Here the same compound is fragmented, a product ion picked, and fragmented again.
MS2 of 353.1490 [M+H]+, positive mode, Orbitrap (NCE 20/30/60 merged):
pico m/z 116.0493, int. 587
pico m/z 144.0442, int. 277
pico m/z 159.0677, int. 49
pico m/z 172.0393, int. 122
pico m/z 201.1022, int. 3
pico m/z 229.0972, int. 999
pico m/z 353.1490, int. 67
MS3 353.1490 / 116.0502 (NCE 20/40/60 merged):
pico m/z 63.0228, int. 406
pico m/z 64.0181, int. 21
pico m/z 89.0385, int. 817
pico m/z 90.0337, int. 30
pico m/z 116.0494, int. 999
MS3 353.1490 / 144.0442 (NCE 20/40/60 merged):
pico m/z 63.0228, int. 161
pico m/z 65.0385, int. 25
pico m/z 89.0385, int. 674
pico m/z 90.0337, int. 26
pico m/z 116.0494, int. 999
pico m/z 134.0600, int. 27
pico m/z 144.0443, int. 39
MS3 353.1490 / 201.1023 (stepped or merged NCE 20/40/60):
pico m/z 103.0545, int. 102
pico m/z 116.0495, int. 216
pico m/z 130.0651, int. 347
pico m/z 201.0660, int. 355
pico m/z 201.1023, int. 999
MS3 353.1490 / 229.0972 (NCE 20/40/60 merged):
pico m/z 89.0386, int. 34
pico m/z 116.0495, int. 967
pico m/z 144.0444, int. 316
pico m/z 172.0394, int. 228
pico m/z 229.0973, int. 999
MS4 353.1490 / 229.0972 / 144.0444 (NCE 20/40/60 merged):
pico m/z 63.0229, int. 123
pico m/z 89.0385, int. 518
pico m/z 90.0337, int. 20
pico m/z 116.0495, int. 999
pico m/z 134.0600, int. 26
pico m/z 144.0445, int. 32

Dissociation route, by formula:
C20H21N2O4+, minus C12H15NO4 gives C8H6N+
C20H21N2O4+, minus C11H15NO3 gives C9H6NO+
C20H21N2O4+, minus C8H8O3 gives C12H13N2O+
C20H21N2O4+, minus C7H8O2 gives C13H13N2O2+, minus C4H7NO gives C9H6NO+
Give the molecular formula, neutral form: C20H20N2O4
Proposed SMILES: COc1ccccc1OCCN(C)C(=O)c1cc(=O)[nH]c2ccccc12
What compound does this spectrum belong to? N-[2-(2-methoxyphenoxy)ethyl]-N-methyl-2-oxo-1,2-dihydroquinoline-4-carboxamide
